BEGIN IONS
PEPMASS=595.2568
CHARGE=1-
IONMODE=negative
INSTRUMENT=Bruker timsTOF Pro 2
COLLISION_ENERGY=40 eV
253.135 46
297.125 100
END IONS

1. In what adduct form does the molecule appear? [2M-H]-
2. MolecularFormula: C17H18N2O3
3. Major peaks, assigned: 297.125 C17H17N2O3-, 253.135 C16H17N2O-
4. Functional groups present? carboxylic acid; amide; benzene ring; pyridine; piperidine
5. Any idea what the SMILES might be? CC1CCC(C(=O)O)CN1C(=O)c1ccc2ccccc2n1
